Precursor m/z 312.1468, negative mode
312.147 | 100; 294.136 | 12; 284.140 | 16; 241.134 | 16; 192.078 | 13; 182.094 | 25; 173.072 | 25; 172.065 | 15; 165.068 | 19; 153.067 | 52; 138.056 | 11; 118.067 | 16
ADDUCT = [M-H]-
CANDIDATE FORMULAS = C16H19N5O2 (+0.6 ppm), C16H27NOS2 (+2.1 ppm), C11H22F3N5S (-2.3 ppm); 25 CHNOPSFCl formulas within 10 ppm
FORMULA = C16H19N5O2
PRECURSOR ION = C16H18N5O2-
SMILES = NC(=O)C1(NC(=O)Cn2cc(-c3ccccc3)nn2)CCCC1
INSTRUMENT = Bruker timsTOF Pro 2
COLLISION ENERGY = 20 eV
CCS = 179.0
